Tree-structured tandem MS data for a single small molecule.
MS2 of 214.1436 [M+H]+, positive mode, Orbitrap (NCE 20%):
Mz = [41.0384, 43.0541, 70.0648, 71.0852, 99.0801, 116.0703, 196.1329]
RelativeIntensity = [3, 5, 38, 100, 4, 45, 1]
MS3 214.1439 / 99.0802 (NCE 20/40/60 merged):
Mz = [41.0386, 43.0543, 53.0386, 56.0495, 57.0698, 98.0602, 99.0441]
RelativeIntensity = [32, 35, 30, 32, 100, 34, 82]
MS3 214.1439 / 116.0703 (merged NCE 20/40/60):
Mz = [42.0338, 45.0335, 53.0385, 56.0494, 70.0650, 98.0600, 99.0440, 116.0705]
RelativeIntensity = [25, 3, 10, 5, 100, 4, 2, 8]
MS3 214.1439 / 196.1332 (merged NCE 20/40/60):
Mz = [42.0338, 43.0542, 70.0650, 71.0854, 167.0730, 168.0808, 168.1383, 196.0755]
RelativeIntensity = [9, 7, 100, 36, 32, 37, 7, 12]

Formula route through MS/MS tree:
C11H20NO3+, minus C5H9NO2 gives C6H11O+
C11H20NO3+, minus C6H10O gives C5H10NO2+
C11H20NO3+, minus H2O gives C11H18NO2+
- What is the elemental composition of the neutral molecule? C11H19NO3
- What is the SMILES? CC(C)C(C)C(=O)NC1(C(=O)O)CCC1
